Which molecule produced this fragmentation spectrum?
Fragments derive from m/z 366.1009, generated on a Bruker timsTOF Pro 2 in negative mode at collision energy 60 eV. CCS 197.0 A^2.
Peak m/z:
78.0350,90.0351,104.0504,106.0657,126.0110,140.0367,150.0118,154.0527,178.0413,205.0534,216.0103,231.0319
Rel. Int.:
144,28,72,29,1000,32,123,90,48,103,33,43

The [M-H]- assignment implies a neutral mass of 366.1009 + 1.0073 = 367.1082 Da.
105 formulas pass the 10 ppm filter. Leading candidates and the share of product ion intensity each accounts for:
C18H14FN5O3 +0.3 ppm, 100%
C20H18ClN3O2 -1.6 ppm, 100%
C21H13N5O2 +3.4 ppm, 100%
No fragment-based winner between C20H18ClN3O2 and C21H13N5O2; C20H18ClN3O2 is assigned (-1.6 ppm, RDBE 13).
Fragment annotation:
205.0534 C11H10ClN2-, loss of C9H7NO2
178.0413 C11H4N3-, loss of C9H13ClO2
154.0527 C10H6N2-, loss of C10H11ClNO2
104.0504 C7H6N-, loss of C13H11ClN2O2
78.0350 C5H4N-, loss of C15H13ClN2O2
Product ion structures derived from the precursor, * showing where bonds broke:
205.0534 *c1cnn(-c2cccc(Cl)c2)c1CC
Everything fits C1OCc2cc(NC(=O)c3cnn(-c4cccc(Cl)c4)c3CC)ccc21, a C20H18ClN3O2 molecule.
